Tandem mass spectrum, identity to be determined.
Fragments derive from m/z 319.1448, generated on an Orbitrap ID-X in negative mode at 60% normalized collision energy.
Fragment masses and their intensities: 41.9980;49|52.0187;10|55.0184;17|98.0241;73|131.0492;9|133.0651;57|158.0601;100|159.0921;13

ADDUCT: [M-H]-
NEUTRAL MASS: 320.1525
PRECURSOR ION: C20H19N2O2-
FORMULA: C20H20N2O2
RDBE: 12
SMILES: O=C(CCC(=O)c1ccccc1)NCCc1c[nH]c2ccccc12
